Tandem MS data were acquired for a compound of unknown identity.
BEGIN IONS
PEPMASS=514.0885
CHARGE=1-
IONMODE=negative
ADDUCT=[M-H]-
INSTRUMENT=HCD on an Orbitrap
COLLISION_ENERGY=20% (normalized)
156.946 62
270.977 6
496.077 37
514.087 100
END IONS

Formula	C18H23N5O9P2
Smiles	O=P(O)(O)CP(=O)(O)OCC1OC(n2cnc3c(NCc4ccccc4)ncnc32)C(O)C1O
